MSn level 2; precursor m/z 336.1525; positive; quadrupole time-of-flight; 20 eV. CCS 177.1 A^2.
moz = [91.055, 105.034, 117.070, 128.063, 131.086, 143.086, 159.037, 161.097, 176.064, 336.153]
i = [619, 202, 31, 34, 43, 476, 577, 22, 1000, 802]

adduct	[M+H]+
formula	C17H19F2N3O2
name	5-(difluoromethyl)-1-methyl-N-[(1r,3r)-3-(hydroxymethyl)-3-phenylcyclobutyl]-1H-pyrazole-3-carboxamide
smiles	N(C(=O)c1cc(C(F)F)n(C)n1)C1CC(CO)(c2ccccc2)C1
